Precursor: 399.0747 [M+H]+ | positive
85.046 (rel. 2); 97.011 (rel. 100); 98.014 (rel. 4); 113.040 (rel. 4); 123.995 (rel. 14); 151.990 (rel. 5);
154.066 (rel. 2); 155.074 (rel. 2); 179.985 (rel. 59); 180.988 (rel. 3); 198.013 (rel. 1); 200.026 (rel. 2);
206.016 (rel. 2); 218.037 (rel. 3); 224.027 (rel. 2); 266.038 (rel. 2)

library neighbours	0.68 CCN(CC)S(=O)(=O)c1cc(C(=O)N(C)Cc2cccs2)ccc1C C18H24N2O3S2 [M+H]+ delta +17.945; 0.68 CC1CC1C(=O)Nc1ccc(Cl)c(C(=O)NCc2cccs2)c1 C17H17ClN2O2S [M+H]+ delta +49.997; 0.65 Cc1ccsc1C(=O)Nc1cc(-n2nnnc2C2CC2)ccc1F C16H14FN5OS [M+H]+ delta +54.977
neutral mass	398.0667
formula	C18H17ClF2N2O2S
fragments	179.985 C8H3ClNO2+, 123.995 C6H3ClN+, 113.040 C6H6FO+, 97.011 C5H5S+
rdbe	10
groups	amide; benzene ring; thiophene; aryl chloride
name	2-chloro-5-[1-(1,1-difluoroethyl)cyclopropaneamido]-N-[(thiophen-2-yl)methyl]benzamide
smiles	CC(F)(F)C1(C(=O)Nc2ccc(Cl)c(C(=O)NCc3cccs3)c2)CC1
instrument	Bruker timsTOF Pro 2
collision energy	60 eV
ccs	193.0
